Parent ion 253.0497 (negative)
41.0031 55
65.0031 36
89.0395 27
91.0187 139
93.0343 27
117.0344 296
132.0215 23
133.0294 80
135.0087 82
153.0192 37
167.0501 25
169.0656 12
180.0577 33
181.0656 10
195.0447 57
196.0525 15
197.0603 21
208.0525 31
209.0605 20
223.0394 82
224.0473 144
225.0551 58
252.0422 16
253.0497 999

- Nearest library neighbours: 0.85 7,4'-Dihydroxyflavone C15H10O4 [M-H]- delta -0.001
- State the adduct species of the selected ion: [M-H]-
- Formulas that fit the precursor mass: C9H11N4O3P (+0.4 ppm), C10H19ClOS2 (+1.5 ppm), C16H11FS (+1.7 ppm), C15H10O4 (-3.7 ppm), C9H15ClO6 (+5.0 ppm); 17 CHNOPSFCl formulas within 5 ppm
- Give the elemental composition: C15H10O4
- Fragment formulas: 224.0473 C14H8O3-, 223.0394 C14H7O3-, 135.0087 C7H3O3-, 117.0344 C8H5O-, 91.0187 C6H3O-
- Which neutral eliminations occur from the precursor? CH2O (formaldehyde) to 223.0394
- Which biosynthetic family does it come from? Shikimates and Phenylpropanoids > Flavonoids > Aurones
- Annotation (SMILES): Oc1ccc2c(c1)OC(=Cc1ccc(O)cc1)C2=O
- Identity: Hispidol
- Which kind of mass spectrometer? Orbitrap ID-X, MSn scans merged into one pseudo-MS2
- CE: NCE 20/40/45/60 merged
